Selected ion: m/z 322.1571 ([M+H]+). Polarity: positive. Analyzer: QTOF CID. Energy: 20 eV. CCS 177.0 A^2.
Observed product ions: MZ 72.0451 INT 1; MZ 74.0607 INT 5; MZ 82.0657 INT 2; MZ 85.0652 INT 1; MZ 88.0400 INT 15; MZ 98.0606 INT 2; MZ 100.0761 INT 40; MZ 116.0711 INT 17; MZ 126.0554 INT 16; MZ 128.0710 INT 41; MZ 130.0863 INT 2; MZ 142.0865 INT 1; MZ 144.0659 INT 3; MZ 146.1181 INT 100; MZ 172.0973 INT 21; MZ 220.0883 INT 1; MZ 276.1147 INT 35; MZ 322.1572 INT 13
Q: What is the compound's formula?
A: C16H20FN3O3
Q: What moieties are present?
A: nitrile; urea; benzene ring; morpholine; aryl fluoride
Q: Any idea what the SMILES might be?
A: CCOCC1CN(C(=O)NCc2ccc(C#N)c(F)c2)CCO1
